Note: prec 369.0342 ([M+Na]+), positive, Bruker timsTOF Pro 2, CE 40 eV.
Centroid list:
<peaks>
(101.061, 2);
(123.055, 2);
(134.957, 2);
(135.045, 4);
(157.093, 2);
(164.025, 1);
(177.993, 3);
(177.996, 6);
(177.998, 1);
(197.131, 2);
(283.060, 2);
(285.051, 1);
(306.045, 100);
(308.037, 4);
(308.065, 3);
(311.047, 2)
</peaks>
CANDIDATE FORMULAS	C16H14N2O3S2 (+1.1 ppm), C10H11ClF4N4O3 (-1.7 ppm), C14H11FN6S2 (-6.0 ppm), C9H15ClN2O10 (+10.0 ppm); 131 CHNOPSFCl formulas within 10 ppm
FORMULA	C16H14N2O3S2
FRAGMENTS	306.045 C15H11N2NaO2S+; 177.996 C8H4NO2S+
NAME	2-(furan-3-yl)-N-[3-(methanesulfinylmethyl)phenyl]-1,3-thiazole-4-carboxamide
SMILES	CS(=O)Cc1cccc(NC(=O)c2csc(-c3ccoc3)n2)c1
